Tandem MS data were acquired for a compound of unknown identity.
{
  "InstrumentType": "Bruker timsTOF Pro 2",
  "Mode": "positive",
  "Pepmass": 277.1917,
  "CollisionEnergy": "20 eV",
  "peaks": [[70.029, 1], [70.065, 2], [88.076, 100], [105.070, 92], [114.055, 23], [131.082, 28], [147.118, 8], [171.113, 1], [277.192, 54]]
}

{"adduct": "[M+H]+", "formula": "C16H24N2O2", "smiles": "CCC(Cc1ccc(C)cc1)NC(=O)N1CCOCC1"}
